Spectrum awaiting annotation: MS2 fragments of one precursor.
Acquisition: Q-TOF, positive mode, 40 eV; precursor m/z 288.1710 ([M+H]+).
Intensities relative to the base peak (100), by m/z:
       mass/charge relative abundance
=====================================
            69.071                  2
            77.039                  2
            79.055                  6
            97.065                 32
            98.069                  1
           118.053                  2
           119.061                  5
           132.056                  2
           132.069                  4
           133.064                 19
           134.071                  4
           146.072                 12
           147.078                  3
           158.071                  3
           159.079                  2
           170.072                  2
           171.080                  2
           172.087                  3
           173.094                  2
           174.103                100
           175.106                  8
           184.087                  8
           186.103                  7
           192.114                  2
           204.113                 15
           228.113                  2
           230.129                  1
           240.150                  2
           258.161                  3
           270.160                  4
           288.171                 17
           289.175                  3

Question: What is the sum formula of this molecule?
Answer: C16H21N3O2
Question: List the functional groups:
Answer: aniline nitrogen; benzene ring; morpholine; imidazole
Question: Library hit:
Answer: 4-(1H-1,3-benzodiazol-2-yl)-2-methyl-1,8-dioxa-4-azaspiro[5.5]undecane
Question: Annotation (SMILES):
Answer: CC1CN(c2nc3ccccc3[nH]2)CC2(CCCOC2)O1
